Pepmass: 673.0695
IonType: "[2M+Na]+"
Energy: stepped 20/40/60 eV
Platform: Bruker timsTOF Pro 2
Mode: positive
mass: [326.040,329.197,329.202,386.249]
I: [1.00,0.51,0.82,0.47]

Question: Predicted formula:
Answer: C14H13Cl2N3O2
Question: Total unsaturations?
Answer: 9
